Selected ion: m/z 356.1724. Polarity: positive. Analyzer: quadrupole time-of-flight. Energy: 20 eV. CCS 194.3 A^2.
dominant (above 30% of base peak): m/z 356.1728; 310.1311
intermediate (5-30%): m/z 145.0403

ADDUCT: [M+H]+
CANDIDATE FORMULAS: C15H22FN5O4 (-1.3 ppm), C18H21N5O3 (+1.9 ppm), C12H22N9O2P (+4.8 ppm), C10H26ClN9OS (-5.2 ppm); 46 CHNOPSFCl formulas within 10 ppm
FORMULA: C18H21N5O3
PRECURSOR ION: C18H22N5O3+
FRAGMENTS: 310.1311 C16H16N5O2+, 145.0403 C8H5N2O+
SMILES: CCCCc1nc(NC(=O)c2ccc3nccn3c2)c(C(=O)OCC)[nH]1
